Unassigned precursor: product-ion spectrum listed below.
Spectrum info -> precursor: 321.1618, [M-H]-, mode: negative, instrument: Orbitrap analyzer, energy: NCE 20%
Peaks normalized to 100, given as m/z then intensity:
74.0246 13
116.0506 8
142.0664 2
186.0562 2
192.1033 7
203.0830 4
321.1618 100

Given [M-H]-, one obtains M = 321.1618 + 1.0073 = 322.1691 Da.
Candidates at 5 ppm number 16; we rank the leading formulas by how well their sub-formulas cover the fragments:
C17H23FN2O3 -0.6 ppm, 100%
C20H22N2O2 +2.9 ppm, 100%
C10H20F2N8O2 +4.2 ppm, 73%
C11H24FN6O2P +2.6 ppm, 56%
C13H22N8S +0.8 ppm, 39%
Parsimony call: C20H22N2O2 (+2.9 ppm, RDBE 11) beats C17H23FN2O3, which covers the fragments equally but needs more heteroatom kinds.
Working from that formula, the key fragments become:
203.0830 C11H11N2O2-, loss of C9H10
192.1033 C11H14NO2-, loss of C9H7N
116.0506 C8H6N-, loss of C12H15NO2
74.0246 C2H4NO2-, loss of C18H17N; glycinate
Structural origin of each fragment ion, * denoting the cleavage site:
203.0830 *NC(Cc1c[nH]c2ccccc12)C(=O)O
192.1033 *C(NCC(C)c1ccccc1)C(=O)O
116.0506 *c1c[nH]c2ccccc12
74.0246 *NC(*)C(=O)O
The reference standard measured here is N-(2-phenylpropyl)tryptophan, C20H22N2O2, CC(CNC(Cc1c[nH]c2ccccc12)C(=O)O)c1ccccc1.
